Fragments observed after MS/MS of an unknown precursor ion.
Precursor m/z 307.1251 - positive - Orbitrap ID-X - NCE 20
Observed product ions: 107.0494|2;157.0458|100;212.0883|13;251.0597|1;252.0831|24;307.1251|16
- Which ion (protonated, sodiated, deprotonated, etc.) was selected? [M+H]+
- Suggest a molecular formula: C16H16F2N2O2
- What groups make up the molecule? tertiary amine, benzene ring, pyridine
- Annotated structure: FC(F)Oc1ccc(CN2CC(Oc3ccncc3)C2)cc1
